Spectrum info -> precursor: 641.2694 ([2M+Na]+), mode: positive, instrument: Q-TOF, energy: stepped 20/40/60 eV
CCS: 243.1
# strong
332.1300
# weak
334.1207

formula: C16H23NO3S
